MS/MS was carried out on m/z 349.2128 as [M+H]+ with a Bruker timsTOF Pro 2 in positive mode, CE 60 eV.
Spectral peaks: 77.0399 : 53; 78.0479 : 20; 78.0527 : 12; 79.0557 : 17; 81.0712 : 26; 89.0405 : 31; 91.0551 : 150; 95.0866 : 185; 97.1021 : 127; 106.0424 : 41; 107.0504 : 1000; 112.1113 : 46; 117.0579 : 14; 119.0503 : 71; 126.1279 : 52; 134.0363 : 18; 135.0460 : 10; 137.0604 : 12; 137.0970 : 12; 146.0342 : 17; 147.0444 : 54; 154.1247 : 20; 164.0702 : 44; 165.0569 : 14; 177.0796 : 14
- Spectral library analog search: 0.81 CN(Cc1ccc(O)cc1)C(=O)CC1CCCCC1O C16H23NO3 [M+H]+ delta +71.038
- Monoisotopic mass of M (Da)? 348.2049
- Which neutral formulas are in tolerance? C19H28N2O4 (+1.8 ppm), C17H30F2N2OS (+2.4 ppm), C13H29N6O3P (+4.7 ppm), C17H25FN6O (-5.4 ppm); 30 CHNOPSFCl formulas within 10 ppm
- Give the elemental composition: C19H28N2O4
- Name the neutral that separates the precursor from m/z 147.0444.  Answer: C10H22N2O2
- Give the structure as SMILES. CC1CCC(NC(=O)COc2ccc(CC(=O)NCCO)cc2)CC1
